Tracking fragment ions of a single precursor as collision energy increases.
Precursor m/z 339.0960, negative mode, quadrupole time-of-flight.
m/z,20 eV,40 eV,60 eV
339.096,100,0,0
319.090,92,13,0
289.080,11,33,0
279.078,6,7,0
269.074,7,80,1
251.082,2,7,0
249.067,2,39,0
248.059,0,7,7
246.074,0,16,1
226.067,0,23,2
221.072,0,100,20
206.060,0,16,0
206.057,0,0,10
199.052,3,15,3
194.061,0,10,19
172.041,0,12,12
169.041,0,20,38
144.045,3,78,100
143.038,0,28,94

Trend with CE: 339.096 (C16H14F3N2O3-) dominant early, 144.045 (C9H6NO-) dominant late.
Question: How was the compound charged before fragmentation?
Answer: [M-H]-
Question: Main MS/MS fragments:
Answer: 319.090 C16H13F2N2O3-; 289.080 C15H11F2N2O2-; 221.072 C14H9N2O-; 199.052 C11H7N2O2-; 172.041 C10H6NO2-; 169.041 C10H5N2O-; 144.045 C9H6NO-; 143.038 C9H5NO-
Question: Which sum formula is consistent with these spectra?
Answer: C16H15F3N2O3
Question: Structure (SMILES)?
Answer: O=C(c1c[nH]c(=O)c2ccccc12)N1CCC(C(F)(F)F)C1CO
Question: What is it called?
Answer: 4-[2-(hydroxymethyl)-3-(trifluoromethyl)pyrrolidine-1-carbonyl]-1,2-dihydroisoquinolin-1-one
